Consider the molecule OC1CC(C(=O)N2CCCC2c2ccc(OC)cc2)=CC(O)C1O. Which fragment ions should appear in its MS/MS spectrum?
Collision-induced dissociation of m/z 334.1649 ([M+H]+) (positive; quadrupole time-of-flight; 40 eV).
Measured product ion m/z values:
30-100%	83.050 / 111.044 / 146.073 / 161.096
5-30%	91.055 / 105.070 / 107.050 / 116.071 / 119.049 / 121.029 / 121.066 / 129.070 / 131.050 / 131.086 / 133.065 / 139.040 / 144.056 / 173.097 / 174.092 / 201.092
CCS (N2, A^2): 176.1
